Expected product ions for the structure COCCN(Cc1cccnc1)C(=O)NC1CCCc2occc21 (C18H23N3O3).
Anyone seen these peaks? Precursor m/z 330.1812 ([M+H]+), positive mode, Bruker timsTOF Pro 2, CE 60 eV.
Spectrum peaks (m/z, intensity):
77.0390|0.76 [C6H5+],80.0498|0.17 [C5H6N+],91.0546|0.70 [C7H7+],92.0498|1.00 [C6H6N+],93.0703|0.34 [C7H9+],94.0654|0.58 [C6H8N+],103.0545|0.55 [C8H7+],121.0652|0.85 [C8H9O+]
Ion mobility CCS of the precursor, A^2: 183.1
